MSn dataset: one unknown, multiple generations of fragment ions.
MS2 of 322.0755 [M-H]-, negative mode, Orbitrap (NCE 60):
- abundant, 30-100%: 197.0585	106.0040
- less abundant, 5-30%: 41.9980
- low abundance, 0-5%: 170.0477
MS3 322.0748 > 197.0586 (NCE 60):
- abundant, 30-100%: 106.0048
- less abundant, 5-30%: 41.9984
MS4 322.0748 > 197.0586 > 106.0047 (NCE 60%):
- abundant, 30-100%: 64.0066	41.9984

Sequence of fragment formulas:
C18H13ClN3O- -(C7H6Cl)-> C11H7N3O- -(C7H7)-> C4N3O-
Based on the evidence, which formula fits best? C18H14ClN3O. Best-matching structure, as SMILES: Cc1cccc(-c2nc(C#N)c(NCc3ccccc3Cl)o2)c1.
